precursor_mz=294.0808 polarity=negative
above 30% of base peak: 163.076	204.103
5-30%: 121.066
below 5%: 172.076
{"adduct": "[M-H]-", "formula": "C14H17NO4S", "groups": "carboxylic acid; amide; methoxy; thioether; benzene ring", "smiles": "COCc1ccc(C(=O)NC2(C(=O)O)CCSC2)cc1", "instrument": "Bruker timsTOF Pro 2", "collision_energy": "40 eV", "ccs": "185.7"}
